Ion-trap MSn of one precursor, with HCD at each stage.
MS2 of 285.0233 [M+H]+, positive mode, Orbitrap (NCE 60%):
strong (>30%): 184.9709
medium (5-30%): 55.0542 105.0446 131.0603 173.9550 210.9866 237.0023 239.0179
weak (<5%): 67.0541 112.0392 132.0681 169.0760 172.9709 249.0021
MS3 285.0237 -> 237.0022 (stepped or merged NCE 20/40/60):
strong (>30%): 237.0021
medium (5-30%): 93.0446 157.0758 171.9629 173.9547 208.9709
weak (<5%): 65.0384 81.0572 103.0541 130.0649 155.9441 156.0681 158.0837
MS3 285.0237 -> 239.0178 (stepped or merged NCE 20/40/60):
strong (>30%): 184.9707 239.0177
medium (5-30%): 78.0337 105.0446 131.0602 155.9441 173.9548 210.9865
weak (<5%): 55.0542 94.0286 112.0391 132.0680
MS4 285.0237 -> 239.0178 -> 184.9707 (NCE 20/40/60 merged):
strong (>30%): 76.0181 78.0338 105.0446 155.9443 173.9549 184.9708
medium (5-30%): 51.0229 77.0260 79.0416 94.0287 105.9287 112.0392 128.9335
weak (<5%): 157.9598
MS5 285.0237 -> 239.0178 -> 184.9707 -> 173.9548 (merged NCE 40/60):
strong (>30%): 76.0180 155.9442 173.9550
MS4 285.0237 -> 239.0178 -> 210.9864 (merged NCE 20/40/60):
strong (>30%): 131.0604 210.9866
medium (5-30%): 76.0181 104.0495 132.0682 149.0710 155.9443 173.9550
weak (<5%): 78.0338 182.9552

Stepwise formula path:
C11H14BrN2O2+ -(CH4O2)-> C10H10BrN2+
C11H14BrN2O2+ -(CH2O2)-> C10H12BrN2+ -(C4H6)-> C6H6BrN2+
C11H14BrN2O2+ -(CH2O2)-> C10H12BrN2+ -(C2H4)-> C8H8BrN2+
Question: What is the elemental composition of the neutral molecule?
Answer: C11H13BrN2O2
Question: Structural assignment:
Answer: O=C(O)C1CCN(c2cccc(Br)n2)CC1
